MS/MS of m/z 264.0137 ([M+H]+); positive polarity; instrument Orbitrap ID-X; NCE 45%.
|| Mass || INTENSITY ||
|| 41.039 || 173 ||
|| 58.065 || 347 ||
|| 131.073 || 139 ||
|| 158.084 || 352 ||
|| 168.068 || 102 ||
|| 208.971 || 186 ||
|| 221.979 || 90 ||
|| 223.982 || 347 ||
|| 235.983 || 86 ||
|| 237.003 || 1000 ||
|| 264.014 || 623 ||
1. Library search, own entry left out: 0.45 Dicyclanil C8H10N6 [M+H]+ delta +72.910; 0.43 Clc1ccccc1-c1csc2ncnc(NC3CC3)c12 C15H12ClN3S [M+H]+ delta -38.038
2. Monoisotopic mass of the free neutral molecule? 263.0058
3. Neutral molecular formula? C11H10BrN3
4. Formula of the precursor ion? C11H11BrN3+
5. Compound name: SMER28
6. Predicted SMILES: C=CCNc1ncnc2ccc(Br)cc12
